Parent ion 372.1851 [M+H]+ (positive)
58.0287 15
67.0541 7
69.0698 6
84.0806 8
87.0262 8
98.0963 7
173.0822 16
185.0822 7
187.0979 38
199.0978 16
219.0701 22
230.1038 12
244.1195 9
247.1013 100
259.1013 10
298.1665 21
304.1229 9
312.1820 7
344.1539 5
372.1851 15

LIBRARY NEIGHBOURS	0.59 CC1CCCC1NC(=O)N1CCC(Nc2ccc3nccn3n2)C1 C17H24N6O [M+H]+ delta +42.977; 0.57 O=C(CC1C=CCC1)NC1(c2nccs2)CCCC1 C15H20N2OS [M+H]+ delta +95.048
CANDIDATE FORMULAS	C19H25N5OS (-0.4 ppm), C19H31ClNO2P (-0.7 ppm), C17H27FN3O3P (+1.1 ppm), C11H27ClFN9S (-1.2 ppm), C13H28Cl2FN7 (+3.0 ppm); 27 CHNOPSFCl formulas within 5 ppm
FORMULA	C19H25N5OS
SMILES	O=C(Cn1ccnc1-c1ccnc(N2CCSCC2)c1)NC1CCCC1
INSTRUMENT	Orbitrap ID-X
COLLISION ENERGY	NCE 60
